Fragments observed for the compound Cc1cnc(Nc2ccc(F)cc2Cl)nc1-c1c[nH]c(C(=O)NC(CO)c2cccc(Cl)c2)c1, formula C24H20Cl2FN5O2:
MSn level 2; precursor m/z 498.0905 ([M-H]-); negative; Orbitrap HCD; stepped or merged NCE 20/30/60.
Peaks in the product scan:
#m/e	norm. int.	annotation
480.0782	100	C24H17Cl2FN5O-
468.0781	85	C23H17Cl2FN5O-
265.0887	82
498.0894	74	C24H19Cl2FN5O2-
168.9970	31
250.0656	23
238.0780	10
432.1017	8	C23H16ClFN5O-
